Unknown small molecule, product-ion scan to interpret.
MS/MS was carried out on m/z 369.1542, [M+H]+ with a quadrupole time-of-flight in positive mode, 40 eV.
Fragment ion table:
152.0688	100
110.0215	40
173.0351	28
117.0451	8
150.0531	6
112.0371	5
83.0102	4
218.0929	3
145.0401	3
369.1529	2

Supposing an [M+H]+ ion, M works out to 369.1542 - 1.0073 = 368.1469 Da.
Elemental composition C17H19F3N4O2 (+2.5 ppm, RDBE 9), picked from 88 formulas within 10 ppm.
Major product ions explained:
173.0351 C9H5N2O2+, loss of C8H15F3N2
152.0688 C6H9F3N+, loss of C11H11N3O2
150.0531 C6H7F3N+, loss of C11H13N3O2
117.0451 C7H5N2+, loss of C10H15F3N2O2
112.0371 C3H5F3N+, loss of C14H15N3O2
110.0215 C3H3F3N+, loss of C14H17N3O2
83.0102 C2H2F3+, loss of C15H18N4O2
Fragment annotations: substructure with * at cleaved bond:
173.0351 *C(=O)c1coc(-c2cccnc2)n1
152.0688 *C1CCN(CC(F)(F)F)C1
150.0531 *C1CCN(CC(F)(F)F)C1
83.0102 *CC(F)(F)F
Verdict: N(CC)(C(=O)c1coc(-c2cccnc2)n1)C1CCN(CC(F)(F)F)C1 (formula C17H19F3N4O2).
